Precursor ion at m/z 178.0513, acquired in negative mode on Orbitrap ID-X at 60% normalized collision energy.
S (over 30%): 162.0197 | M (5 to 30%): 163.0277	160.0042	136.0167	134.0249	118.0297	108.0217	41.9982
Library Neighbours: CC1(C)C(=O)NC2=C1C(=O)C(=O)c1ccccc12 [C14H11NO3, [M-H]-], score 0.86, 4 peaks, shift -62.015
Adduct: [M-H]-
Candidate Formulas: C9H9NO3 (+1.9 ppm), C7H11F2NS (+3.1 ppm), C6H10FNO4 (-4.5 ppm)
Formula: C9H9NO3
Fragments: 163.0277 C8H5NO3-, 162.0197 C8H4NO3-, 136.0167 C7H4O3-, 134.0249 C7H4NO2-, 41.9982 CNO-
Class: Isoindoles and derivatives / Isoindoles
Smiles: CC1NC(=O)c2cc(O)cc(O)c21
